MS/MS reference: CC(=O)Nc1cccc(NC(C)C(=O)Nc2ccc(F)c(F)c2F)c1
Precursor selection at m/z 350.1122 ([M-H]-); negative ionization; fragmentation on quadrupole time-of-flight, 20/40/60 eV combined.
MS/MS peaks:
86.0029	4	C6N-
106.0093	8	C6HFN-
133.0418	4
133.0768	5	C8H9N2-
144.0266	10
145.0753	6	C9H9N2-
146.0220	47	C6H3F3N-
154.0110	100	C7H2F2NO-
175.0876	10	C10H11N2O-
187.0875	43	C11H11N2O-
330.1055	28	C17H14F2N3O2-
350.1121	71	C17H15F3N3O2-
